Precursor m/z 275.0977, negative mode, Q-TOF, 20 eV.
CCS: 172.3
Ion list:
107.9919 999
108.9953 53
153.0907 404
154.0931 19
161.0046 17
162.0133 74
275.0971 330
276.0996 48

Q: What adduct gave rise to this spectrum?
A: [M-H]-
Q: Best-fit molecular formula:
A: C13H16N4OS
Q: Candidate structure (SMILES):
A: C(c1nnc(NCc2cc(C#N)cs2)o1)C(C)(C)C
Q: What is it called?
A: 5-({[5-(2,2-dimethylpropyl)-1,3,4-oxadiazol-2-yl]amino}methyl)thiophene-3-carbonitrile
